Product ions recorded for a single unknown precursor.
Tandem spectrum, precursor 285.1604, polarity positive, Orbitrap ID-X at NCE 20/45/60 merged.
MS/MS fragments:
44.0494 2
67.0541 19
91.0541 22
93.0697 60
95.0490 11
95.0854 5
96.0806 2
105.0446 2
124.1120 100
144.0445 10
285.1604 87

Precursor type [M+H]+; M(neutral) = 285.1604 - 1.0073 = 284.1531 Da.
Candidates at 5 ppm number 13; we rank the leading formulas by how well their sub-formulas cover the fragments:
C17H20N2O2 +2.3 ppm, 100%
C14H21FN2O3 -1.7 ppm, 96%
C10H20N8S -0.1 ppm, 91%
C8H22FN6O2P +1.9 ppm, 59%
Fragment-based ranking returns C17H20N2O2; error = +2.3 ppm, RDBE = 9.
The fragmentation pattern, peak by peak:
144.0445 C9H6NO+, loss of C8H15NO
124.1120 C8H14N+, loss of C9H7NO2
95.0854 C7H11+, loss of C10H10N2O2
95.0490 C6H7O+, loss of C11H14N2O
93.0697 C7H9+, loss of C10H12N2O2
91.0541 C7H7+, loss of C10H14N2O2
67.0541 C5H7+, loss of C12H14N2O2
Substructures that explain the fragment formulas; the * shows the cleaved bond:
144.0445 *C(=O)c1c[nH]c2ccccc12
124.1120 *C1CC2CCC(C1)N2C
Compound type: Organoheterocyclic compounds > Indoles and derivatives > Indolecarboxylic acids and derivatives
The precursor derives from tropisetron (C17H20N2O2), SMILES CN1C2CCC1CC(OC(=O)c1c[nH]c3ccccc13)C2.
